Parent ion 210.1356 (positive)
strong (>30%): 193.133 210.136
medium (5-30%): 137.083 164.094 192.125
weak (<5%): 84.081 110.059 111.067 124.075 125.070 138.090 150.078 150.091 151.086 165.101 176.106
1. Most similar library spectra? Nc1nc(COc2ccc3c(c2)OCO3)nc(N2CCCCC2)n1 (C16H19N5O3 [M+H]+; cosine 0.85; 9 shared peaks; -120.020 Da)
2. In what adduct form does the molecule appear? [M+H]+
3. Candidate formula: C9H15N5O
4. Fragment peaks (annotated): 193.133 C9H15N5+; 192.125 C9H14N5+; 164.094 C7H10N5+; 137.083 C6H9N4+; 84.081 C5H10N+
5. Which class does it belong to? Organic nitrogen compounds > Organonitrogen compounds > Amines
6. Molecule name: minoxidil
7. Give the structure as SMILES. N=c1nc(N2CCCCC2)cc(N)n1O
8. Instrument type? Orbitrap ID-X
9. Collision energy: NCE 20
